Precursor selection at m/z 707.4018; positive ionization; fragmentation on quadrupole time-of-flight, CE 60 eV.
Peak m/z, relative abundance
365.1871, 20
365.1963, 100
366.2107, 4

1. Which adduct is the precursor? [2M+Na]+
2. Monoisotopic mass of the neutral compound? 342.2056
3. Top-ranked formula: C19H26N4O2
